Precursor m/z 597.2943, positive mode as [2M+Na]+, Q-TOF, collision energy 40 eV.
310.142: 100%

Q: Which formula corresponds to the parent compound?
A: C17H21NO3
Q: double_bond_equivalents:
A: 8
